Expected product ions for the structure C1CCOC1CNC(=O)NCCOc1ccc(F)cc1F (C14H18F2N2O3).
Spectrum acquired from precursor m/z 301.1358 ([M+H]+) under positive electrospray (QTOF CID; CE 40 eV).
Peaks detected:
Abundant, >30%: 102.092 [C5H12NO+], 85.066 [C5H9O+] | Less abundant, 5-30%: 174.073 [C8H10F2NO+], 84.082 [C5H10N+] | Low abundance, <5%: 157.047 [C8H7F2O+], 127.036 [C7H5F2+], 109.045 [C7H6F+], 67.055 [C5H7+]
Collision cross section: 165.5
